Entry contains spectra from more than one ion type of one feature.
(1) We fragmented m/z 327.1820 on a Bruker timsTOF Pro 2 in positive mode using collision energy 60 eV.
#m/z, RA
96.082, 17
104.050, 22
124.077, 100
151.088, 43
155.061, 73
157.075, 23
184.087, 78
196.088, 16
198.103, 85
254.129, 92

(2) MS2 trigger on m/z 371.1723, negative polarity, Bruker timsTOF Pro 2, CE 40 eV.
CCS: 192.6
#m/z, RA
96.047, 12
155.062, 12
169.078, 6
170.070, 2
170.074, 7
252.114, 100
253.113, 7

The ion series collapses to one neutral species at 326.1747 from 327.1820 as [M+H]+; 326.1741 from 371.1723 as [M+HCOO]-.
- Suggest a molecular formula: C18H22N4O2
- Annotated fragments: from the [M+HCOO]- precursor, 252.114 C15H14N3O-; 170.074 C10H8N3-; 169.078 C11H9N2-; 155.062 C10H7N2-; 96.047 C5H6NO-
- Compound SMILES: CNC(=O)CC1(O)CCCN(c2ccnc(-c3ccccc3)n2)C1
